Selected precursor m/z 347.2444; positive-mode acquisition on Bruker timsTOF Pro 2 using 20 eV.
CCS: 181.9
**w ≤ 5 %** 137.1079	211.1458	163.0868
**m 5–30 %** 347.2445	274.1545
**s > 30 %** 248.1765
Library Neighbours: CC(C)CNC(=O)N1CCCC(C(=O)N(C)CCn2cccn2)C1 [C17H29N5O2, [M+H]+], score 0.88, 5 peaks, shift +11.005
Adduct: [M+H]+
Candidate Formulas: C19H30N4O2 (+0.7 ppm), C18H34O6 (+4.6 ppm), C14H28F2N8 (-9.8 ppm); 16 CHNOPSFCl formulas within 10 ppm
Formula: C19H30N4O2
Precursor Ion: C19H31N4O2+
Smiles: Cc1ccc(CCNC(=O)C2CCCN(C(=O)NCC(C)C)C2)cn1
Name: N1-(2-methylpropyl)-N3-[2-(6-methylpyridin-3-yl)ethyl]piperidine-1,3-dicarboxamide
